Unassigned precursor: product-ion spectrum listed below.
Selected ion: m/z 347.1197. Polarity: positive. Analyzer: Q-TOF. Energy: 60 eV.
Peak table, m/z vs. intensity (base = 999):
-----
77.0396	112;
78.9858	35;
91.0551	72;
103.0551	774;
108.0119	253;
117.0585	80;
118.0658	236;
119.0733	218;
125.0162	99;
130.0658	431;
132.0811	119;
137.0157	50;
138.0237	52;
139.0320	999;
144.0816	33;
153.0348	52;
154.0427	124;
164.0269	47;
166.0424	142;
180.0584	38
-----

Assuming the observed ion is [M+H]+, M is 347.1197 - 1.0073 = 346.1124 Da.
Formula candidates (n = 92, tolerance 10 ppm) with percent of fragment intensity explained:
C12H17F2N6O2P +1.6 ppm, 100%
C15H23ClN2O3S +1.8 ppm, 99%
C13H19FN4O4S +3.8 ppm, 100%
Fragment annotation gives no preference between C15H23ClN2O3S and C12H17F2N6O2P; C15H23ClN2O3S is the formula (+1.8 ppm, RDBE 5).
Interpreting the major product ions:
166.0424 C9H9ClN+, loss of C6H15NO3S
154.0427 C8H9ClN+, loss of C7H15NO3S
139.0320 C6H7N2S+, loss of C9H17ClO3
132.0811 C9H10N+, loss of C6H14ClNO3S
130.0658 C9H8N+, loss of C6H16ClNO3S
119.0733 C8H9N+, loss of C7H15ClNO3S
118.0658 C8H8N+, loss of C7H16ClNO3S
108.0119 C2H6NO2S+, loss of C13H18ClNO
103.0551 C8H7+, loss of C7H17ClN2O3S
Cleaved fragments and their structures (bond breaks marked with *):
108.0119 *CNS(C)(=O)=O
In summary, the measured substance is CC1COC(c2ccccc2Cl)CN1CCCNS(C)(=O)=O, of composition C15H23ClN2O3S.
